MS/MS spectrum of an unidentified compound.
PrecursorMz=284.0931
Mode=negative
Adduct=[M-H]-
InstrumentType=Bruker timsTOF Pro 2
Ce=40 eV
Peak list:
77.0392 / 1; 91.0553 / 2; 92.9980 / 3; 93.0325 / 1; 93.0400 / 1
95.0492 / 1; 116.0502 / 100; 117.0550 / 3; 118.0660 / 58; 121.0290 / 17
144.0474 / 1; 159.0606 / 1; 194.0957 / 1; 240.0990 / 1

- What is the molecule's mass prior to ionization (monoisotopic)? 285.1001
- Best-matching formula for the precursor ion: C16H14NO4-
- Formula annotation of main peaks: 121.0290 C7H5O2-; 118.0660 C8H8N-; 116.0502 C8H6N-
- Annotation, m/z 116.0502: C8H6N-
- Loss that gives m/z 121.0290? C9H9NO2
- Chemical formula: C16H15NO4
- Unsaturation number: 10
- Anyone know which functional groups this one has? carboxylic acid; amide; benzene ring; furan
- Structure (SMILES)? CCc1ccc(C(=O)N2CCc3cc(C(=O)O)ccc32)o1
